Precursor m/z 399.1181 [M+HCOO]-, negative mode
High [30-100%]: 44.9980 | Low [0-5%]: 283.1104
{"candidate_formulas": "C12H15FN8O4 (-0.4 ppm), C18H21F2O3P (+0.7 ppm), C17H17F3N2O3 (+2.2 ppm), C22H20ClFO (+3.5 ppm), C15H14F4N6 (-4.8 ppm); 47 CHNOPSFCl formulas within 5 ppm", "formula": "C17H17F3N2O3", "precursor_ion": "C18H18F3N2O5-", "smiles": "O=C(c1ccc(-c2cnco2)cc1)N1CCCC(O)(C(F)(F)F)CC1", "instrument": "Orbitrap ID-X", "collision_energy": "NCE 15%"}
